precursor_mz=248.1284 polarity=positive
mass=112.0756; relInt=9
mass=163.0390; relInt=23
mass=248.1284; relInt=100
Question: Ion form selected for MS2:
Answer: [M+H]+
Question: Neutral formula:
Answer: C14H17NO3
Question: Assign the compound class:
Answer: Organoheterocyclic compounds > Piperidines > N-acylpiperidines
Question: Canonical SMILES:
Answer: O=C(c1ccc2c(c1)OCCO2)N1CCCCC1
Question: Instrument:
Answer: Orbitrap ID-X
Question: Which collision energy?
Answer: 20% (normalized)
